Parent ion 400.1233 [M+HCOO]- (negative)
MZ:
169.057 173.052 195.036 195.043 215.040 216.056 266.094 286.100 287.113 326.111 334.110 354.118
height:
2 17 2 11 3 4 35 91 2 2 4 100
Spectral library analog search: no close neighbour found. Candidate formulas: C15H16F3N5O2 (-1.4 ppm), C14H24Cl2FN3O2 (+6.0 ppm), C13H22FNO9 (-7.8 ppm), C11H20F2N5O4P (+8.4 ppm); 76 CHNOPSFCl formulas within 10 ppm. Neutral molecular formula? C15H16F3N5O2. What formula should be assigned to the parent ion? C16H17F3N5O4-. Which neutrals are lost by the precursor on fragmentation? CH2O2 (formic acid from the adduct) to 354.118. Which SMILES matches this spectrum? O=C(Nc1ccccc1NCC(F)(F)F)c1cn(C2CCOC2)nn1. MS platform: Bruker timsTOF Pro 2. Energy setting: 20 eV. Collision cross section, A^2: 189.1.
